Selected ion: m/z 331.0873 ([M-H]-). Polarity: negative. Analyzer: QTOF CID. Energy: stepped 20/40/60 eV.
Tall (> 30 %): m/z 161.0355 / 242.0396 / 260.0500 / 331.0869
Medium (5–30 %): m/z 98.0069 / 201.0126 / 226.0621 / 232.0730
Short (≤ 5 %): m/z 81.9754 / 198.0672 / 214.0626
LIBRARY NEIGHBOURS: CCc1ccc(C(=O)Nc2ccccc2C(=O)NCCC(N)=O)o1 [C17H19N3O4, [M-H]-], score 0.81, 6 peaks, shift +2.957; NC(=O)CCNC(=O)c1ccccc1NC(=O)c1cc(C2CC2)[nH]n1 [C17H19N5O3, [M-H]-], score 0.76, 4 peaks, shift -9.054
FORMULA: C15H16N4O3S
FRAGMENTS: 260.0500 C12H10N3O2S-, 242.0396 C12H8N3OS-, 161.0355 C8H5N2O2-
RDBE: 10
SMILES: Cc1nc(C(=O)Nc2ccccc2C(=O)NCCC(N)=O)cs1
